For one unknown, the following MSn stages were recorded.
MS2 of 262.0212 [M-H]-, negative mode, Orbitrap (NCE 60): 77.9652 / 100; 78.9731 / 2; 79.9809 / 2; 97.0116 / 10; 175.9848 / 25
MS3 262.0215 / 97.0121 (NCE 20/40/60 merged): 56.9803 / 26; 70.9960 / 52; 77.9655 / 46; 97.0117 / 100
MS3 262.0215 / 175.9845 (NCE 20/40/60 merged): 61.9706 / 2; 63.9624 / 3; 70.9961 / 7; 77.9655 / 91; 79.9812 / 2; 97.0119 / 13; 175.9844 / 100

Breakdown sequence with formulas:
C9H12NO4S2-, minus C4H7NO4S gives C5H5S-
C9H12NO4S2-, minus C4H6O2 gives C5H6NO2S2-
{"formula": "C9H13NO4S2", "smiles": "Cc1ccsc1S(=O)(=O)NC(C)CC(=O)O"}
